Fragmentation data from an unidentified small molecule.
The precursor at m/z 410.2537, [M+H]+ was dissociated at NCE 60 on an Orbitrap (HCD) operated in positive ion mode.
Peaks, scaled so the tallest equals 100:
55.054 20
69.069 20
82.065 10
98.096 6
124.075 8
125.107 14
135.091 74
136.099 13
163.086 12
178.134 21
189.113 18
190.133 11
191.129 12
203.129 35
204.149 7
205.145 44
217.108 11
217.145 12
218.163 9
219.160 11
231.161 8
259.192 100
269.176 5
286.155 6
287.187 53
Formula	C23H31N5O2
Name	1-[2-(AZEPAN-1-YL)PYRIMIDIN-5-YL]-N-(2-METHOXYPHENYL)PIPERIDINE-4-CARBOXAMIDE
Smiles	COc1ccccc1NC(=O)C1CCN(c2cnc(N3CCCCCC3)nc2)CC1
